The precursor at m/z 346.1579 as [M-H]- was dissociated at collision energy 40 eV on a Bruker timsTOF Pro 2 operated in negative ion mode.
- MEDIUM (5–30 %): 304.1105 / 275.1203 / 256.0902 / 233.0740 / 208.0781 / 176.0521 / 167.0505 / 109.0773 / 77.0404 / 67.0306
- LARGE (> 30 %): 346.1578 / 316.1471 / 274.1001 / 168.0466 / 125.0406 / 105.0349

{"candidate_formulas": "C18H22FN3O3 (+1.9 ppm), C16H24F3N3S (+2.5 ppm), C14H21N9S (+3.2 ppm), C10H27ClFN7OS (-5.4 ppm), C12H27ClFN3O5 (+8.2 ppm); 52 CHNOPSFCl formulas within 10 ppm", "formula": "C18H22FN3O3", "name": "3-fluoro-4-(hydroxymethyl)-N-[(2S,3S)-2-[1-(propan-2-yl)-1H-pyrazol-5-yl]oxolan-3-yl]benzamide", "smiles": "C1(NC(=O)c2ccc(CO)c(F)c2)CCOC1c1ccnn1C(C)C"}
